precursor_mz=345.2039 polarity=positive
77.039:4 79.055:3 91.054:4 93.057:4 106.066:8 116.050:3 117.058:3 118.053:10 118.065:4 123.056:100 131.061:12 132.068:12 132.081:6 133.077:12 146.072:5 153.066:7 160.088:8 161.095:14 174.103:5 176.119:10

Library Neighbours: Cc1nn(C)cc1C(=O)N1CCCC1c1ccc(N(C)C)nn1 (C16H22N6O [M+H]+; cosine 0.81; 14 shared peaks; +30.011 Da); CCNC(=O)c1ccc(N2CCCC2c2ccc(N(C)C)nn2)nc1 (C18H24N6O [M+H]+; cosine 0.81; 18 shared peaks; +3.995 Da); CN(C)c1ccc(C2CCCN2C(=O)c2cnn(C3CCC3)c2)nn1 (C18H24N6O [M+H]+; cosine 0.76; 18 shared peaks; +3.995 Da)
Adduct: [M+H]+
Neutral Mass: 344.1961
Formula: C17H24N6O2
Precursor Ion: C17H25N6O2+
Fragments: 132.068 C8H8N2+; 131.061 C8H7N2+; 123.056 C6H7N2O+
Smiles: c1(C2CCCN2C(=O)c2cn(C)nc2COC)ccc(N(C)C)nn1
Instrument: Bruker timsTOF Pro 2
Collision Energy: 60 eV
Ccs: 183.2
